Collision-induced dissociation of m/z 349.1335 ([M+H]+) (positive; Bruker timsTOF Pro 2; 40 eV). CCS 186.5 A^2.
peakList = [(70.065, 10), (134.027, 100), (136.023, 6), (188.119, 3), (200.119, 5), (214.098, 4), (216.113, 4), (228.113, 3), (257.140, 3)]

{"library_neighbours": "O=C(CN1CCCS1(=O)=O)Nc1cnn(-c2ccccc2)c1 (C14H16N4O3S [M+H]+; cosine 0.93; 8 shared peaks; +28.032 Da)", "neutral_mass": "348.1256", "candidate_formulas": "C16H20N4O3S (+1.8 ppm), C12H26ClFN2O4S (-6.8 ppm), C15H19F3N2O4 (-10.0 ppm); 88 CHNOPSFCl formulas within 10 ppm", "formula": "C16H20N4O3S", "precursor_ion": "C16H21N4O3S+", "fragments": "200.119 C12H14N3+; 134.027 C4H8NO2S+; 70.065 C4H8N+", "smiles": "Cc1ccc(-n2cc(NC(=O)CN3CCCS3(=O)=O)cn2)c(C)c1"}
